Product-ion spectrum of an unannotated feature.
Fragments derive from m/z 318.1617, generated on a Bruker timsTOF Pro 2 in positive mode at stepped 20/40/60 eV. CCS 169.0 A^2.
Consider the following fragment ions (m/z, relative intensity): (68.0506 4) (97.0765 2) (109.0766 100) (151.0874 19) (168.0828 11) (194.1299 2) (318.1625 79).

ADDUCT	[M+H]+
NEUTRAL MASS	317.1540
FORMULA	C17H20FN3O2
RDBE	9
GROUPS	amide, benzene ring, pyrazole, aryl fluoride
SMILES	Cc1n[nH]c(C)c1CCC(=O)N1CCOc2ccc(F)cc2C1
NAME	3-(3,5-dimethyl-1H-pyrazol-4-yl)-1-(7-fluoro-2,3,4,5-tetrahydro-1,4-benzoxazepin-4-yl)propan-1-one
